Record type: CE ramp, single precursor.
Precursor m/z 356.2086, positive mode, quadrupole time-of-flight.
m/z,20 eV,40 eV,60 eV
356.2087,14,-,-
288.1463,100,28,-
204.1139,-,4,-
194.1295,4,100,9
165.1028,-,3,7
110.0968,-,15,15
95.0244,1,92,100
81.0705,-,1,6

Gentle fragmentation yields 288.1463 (C14H18N5O2+) as the main ion, while stronger fragmentation makes 95.0244 (C4H3N2O+) the main ion.
ADDUCT	[M+H]+
FRAGMENTS	288.1463 C14H18N5O2+; 194.1295 C10H16N3O+; 110.0968 C7H12N+; 95.0244 C4H3N2O+
FORMULA	C19H25N5O2
SMILES	Cc1noc(C23CCCC2CN(C(=O)c2ccnn2C2CCCC2)C3)n1
